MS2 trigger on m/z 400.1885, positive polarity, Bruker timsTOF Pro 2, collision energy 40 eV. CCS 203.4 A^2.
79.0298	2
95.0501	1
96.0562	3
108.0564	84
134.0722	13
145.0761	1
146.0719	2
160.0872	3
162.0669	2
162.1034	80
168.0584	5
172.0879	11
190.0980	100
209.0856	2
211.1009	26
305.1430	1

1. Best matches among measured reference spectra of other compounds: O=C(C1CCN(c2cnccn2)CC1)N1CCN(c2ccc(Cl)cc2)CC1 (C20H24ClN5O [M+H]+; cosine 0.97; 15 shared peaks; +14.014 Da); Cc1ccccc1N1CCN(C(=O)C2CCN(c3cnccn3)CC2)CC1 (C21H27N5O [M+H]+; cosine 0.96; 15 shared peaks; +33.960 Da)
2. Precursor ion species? [M+H]+
3. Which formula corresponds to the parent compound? C21H26ClN5O
4. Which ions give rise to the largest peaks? 190.0980 C10H12N3O+; 162.1034 C9H12N3+; 108.0564 C5H6N3+
5. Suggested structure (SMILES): Cc1ccc(Cl)cc1N1CCN(C(=O)C2CCN(c3cnccn3)CC2)CC1
